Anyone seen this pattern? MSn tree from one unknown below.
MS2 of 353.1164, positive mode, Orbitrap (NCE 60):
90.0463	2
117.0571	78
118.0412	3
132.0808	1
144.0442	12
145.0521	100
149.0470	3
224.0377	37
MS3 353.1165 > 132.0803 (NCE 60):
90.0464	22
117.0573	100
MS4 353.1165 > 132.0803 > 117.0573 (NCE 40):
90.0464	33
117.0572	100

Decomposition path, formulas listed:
C16H21N2O5S+ -(C7H11NO5S)-> C9H10N+ -(CH3)-> C8H7N+
Question: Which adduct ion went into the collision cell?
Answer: [M+H]+
Question: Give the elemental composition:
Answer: C16H20N2O5S
Question: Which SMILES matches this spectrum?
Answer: CS(=O)(=O)N1CCc2cc(C(=O)N3CCCC(C(=O)O)C3)ccc21
